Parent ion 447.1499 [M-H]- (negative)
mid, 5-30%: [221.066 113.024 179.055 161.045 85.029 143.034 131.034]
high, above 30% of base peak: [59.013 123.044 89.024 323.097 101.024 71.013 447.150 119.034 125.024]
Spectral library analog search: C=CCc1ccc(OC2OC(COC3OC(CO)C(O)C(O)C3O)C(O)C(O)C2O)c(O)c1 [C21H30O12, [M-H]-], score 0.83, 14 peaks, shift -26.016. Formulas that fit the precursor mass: C19H28O12 (-2.0 ppm), C21H31ClFO5P (-2.2 ppm), C21H22F2N4O5 (+3.0 ppm), C15H31Cl2FN6O2S (-4.1 ppm), C24H27ClF2N2S (+4.5 ppm); 123 CHNOPSFCl formulas within 5 ppm. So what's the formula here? C19H28O12. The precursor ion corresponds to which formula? C19H27O12-. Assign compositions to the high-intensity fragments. 323.097 C12H19O10-, 123.044 C7H7O2-, 101.024 C4H5O3-, 89.024 C3H5O3-, 59.013 C2H3O2-. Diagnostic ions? 113.024 = hexuronic-acid or hexose ring fragment, 59.013 = acetate or sugar cross-ring ion. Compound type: Organooxygen compounds. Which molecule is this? Orcinol gentiobioside. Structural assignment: Cc1cc(O)cc(OC2OC(COC3OC(CO)C(O)C(O)C3O)C(O)C(O)C2O)c1. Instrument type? Orbitrap ID-X. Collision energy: stepped or merged NCE 20/30/60.
